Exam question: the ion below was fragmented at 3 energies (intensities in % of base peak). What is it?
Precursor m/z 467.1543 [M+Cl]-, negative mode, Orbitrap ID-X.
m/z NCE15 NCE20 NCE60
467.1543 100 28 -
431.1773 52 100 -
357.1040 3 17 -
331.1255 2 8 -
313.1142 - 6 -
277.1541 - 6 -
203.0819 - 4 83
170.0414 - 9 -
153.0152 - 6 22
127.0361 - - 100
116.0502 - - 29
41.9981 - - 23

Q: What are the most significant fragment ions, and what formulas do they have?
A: 431.1773 C23H25F2N2O4-; 203.0819 C11H11N2O2-; 153.0152 C8H3F2O-; 127.0361 C7H5F2-; 116.0502 C8H6N-; 41.9981 CNO-
Q: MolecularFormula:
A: C23H26F2N2O4
Q: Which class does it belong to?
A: Amino acids, peptides, and analogues
Q: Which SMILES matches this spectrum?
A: CC(NC(=O)Cc1cc(F)cc(F)c1)C(=O)NC(C(=O)OC(C)(C)C)c1ccccc1
Q: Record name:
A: dapt
